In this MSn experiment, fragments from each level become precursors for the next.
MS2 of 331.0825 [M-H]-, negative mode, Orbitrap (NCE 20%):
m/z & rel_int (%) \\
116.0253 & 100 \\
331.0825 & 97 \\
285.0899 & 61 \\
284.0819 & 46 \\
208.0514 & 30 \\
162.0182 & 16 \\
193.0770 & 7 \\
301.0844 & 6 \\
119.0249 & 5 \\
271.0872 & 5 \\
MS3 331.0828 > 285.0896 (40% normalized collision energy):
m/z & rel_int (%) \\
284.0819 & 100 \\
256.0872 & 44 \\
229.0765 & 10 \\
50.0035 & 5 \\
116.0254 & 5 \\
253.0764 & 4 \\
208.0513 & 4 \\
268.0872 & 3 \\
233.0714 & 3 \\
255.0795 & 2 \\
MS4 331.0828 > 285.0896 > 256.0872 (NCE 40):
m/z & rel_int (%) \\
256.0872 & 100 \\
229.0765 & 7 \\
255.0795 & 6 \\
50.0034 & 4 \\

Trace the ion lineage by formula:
C18H11N4O3- -(NO2)-> C18H11N3O- -(CHO)-> C17H10N3-
FORMULA	C18H12N4O3
SMILES	O=[N+]([O-])c1ccc(Nc2ccccc2-c2ccccc2)c2nonc12
NAME	10074-G5
